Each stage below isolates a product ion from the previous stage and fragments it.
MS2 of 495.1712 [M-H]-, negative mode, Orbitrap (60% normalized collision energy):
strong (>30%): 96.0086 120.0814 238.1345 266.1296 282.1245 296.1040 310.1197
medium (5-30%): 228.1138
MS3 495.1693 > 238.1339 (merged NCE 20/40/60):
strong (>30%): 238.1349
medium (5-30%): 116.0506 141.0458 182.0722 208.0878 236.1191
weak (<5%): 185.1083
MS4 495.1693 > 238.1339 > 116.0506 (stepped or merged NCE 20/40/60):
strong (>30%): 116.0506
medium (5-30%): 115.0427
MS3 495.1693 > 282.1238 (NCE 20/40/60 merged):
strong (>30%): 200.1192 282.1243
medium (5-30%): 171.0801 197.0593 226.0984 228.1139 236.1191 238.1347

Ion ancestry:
C25H27N4O5S- -(C10H11NO5S)-> C15H16N3-
C25H27N4O5S- -(C9H11NO3S)-> C16H16N3O2-
Formula	C25H28N4O5S
Smiles	CCCc1nn2c(c1-c1ccc(OC)c(S(=O)(=O)Nc3ccc(CC)cc3)c1)NC(=O)CCC2=O
